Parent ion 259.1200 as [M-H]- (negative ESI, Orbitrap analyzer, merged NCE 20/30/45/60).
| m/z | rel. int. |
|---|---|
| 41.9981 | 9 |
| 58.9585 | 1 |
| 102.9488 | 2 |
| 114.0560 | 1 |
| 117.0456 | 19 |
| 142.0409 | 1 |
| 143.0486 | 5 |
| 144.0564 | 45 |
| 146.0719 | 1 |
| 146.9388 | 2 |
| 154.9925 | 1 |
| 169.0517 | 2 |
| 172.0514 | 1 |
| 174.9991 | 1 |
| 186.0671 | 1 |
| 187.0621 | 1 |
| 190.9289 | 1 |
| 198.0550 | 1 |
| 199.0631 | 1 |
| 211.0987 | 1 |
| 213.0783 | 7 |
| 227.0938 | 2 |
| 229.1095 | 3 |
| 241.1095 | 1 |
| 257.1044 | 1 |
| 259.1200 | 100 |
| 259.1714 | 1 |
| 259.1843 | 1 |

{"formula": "C13H16N4O2", "diagnostic_ions": "41.9981 = cyanate", "smiles": "CCC(CO)NC(=O)c1ccc2c(N)ncnc2c1"}
